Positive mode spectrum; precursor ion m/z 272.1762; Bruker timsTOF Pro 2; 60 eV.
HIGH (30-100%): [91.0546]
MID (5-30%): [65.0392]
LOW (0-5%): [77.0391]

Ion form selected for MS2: [M+H]+. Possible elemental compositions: C16H21N3O (+1.7 ppm), C13H22FN3O2 (-2.5 ppm), C15H26ClNO (-5.0 ppm), C11H21F4N3 (+6.5 ppm); 8 CHNOPSFCl formulas within 10 ppm. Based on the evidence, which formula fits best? C16H21N3O. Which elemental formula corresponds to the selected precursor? C16H22N3O+. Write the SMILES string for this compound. [nH]1nccc1C1CCN(Cc2ccccc2OC)CC1.
